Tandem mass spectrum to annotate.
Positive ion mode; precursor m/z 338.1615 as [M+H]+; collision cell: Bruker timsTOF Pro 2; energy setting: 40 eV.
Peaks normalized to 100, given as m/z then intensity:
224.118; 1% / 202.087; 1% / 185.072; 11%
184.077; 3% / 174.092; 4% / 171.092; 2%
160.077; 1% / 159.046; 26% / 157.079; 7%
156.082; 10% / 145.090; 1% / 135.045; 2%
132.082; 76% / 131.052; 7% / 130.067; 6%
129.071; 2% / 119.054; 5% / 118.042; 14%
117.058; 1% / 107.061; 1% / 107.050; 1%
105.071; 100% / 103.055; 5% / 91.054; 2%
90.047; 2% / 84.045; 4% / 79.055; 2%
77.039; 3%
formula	C18H19N5O2
groups	amide, alcohol, benzene ring, imidazole, pyrazole
smiles	O=C(NC1CC(O)C1n1cccn1)c1ccc(Cn2ccnc2)cc1
